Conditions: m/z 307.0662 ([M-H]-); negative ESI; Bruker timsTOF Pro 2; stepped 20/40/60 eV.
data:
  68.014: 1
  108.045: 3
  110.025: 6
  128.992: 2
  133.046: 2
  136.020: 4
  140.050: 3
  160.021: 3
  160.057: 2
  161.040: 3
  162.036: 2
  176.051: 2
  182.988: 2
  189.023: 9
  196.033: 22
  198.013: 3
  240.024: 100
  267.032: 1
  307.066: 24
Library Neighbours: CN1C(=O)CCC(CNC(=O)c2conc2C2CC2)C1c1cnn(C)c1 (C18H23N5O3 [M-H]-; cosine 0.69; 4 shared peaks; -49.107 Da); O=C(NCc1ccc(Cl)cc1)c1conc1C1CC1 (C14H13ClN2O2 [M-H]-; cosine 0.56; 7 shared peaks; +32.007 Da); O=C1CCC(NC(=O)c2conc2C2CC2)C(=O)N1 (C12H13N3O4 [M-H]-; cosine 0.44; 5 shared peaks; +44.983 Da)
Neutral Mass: 308.0728
Candidate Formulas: C10H11F3N4O4 (+0.8 ppm), C15H14ClFN2O2 (+2.2 ppm), C14H19Cl2FO2 (-3.7 ppm), C10H12ClF3N6 (-9.5 ppm); 66 CHNOPSFCl formulas within 10 ppm
Formula: C15H14ClFN2O2
Precursor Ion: C15H13ClFN2O2-
Fragments: 198.013 C9H6ClFNO-; 110.025 C5H4NO2-; 108.045 C6H6NO-
Groups: amide, benzene ring, aryl fluoride, aryl chloride
Smiles: CC(NC(=O)c1conc1C1CC1)c1ccc(F)cc1Cl
